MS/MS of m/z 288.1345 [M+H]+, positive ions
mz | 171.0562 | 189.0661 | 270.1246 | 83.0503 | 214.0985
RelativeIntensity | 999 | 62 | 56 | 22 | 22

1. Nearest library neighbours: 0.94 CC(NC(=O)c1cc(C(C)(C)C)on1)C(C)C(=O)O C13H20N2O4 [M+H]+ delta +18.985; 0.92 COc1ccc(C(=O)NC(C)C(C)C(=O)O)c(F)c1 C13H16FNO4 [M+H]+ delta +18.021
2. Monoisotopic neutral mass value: 287.1270
3. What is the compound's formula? C15H17N3O3
4. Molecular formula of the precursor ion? C15H18N3O3+
5. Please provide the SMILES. CC(NC(=O)c1ccc(-n2cccn2)cc1)C(C)C(=O)O
6. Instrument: Bruker timsTOF Pro 2
7. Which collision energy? 20 eV
8. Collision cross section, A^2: 167.9
